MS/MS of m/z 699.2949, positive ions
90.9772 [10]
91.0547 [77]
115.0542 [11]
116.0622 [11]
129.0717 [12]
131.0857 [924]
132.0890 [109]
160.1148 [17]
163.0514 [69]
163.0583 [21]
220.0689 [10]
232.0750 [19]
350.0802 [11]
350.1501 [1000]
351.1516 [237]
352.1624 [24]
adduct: [2M+H]+
formula: C20H19N3O3
fragments: 350.1501 C20H20N3O3+, 163.0514 C8H7N2O2+, 131.0857 C10H11+, 91.0547 C7H7+
groups: amide, benzene ring
name: N-[cyclopropyl(phenyl)methyl]-2-[4-(1,3,4-oxadiazol-2-yl)phenoxy]acetamide
smiles: O=C(COc1ccc(-c2nnco2)cc1)NC(c1ccccc1)C1CC1
instrument: Bruker timsTOF Pro 2
collision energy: 20/40/60 eV combined
ccs: 249.5
